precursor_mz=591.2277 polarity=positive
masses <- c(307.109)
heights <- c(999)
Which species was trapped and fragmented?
[2M+Na]+
What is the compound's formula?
C13H20N2O3S
Instrument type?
Bruker timsTOF Pro 2
CE:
20 eV
CCS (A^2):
232.3
